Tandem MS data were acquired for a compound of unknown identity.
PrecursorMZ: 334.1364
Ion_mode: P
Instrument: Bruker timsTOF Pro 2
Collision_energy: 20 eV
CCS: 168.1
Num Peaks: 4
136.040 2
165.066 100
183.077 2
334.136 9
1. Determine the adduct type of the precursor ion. [M+H]+
2. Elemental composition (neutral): C17H17F2N3O2
3. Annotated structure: Cc1nn(C)c(=O)c(C(=O)N2CCCc3cc(F)c(F)cc32)c1C
